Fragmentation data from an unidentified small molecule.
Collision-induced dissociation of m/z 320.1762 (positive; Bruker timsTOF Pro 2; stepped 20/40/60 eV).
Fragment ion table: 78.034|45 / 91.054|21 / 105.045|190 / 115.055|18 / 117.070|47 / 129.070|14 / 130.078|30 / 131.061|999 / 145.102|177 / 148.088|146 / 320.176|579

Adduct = [M+H]+
Formula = C20H21N3O
Smiles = O=C(Cc1ccc2c(c1)CCCC2)NCc1cn2ccccc2n1
Name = N-({imidazo[1,2-a]pyridin-2-yl}methyl)-2-(5,6,7,8-tetrahydronaphthalen-2-yl)acetamide
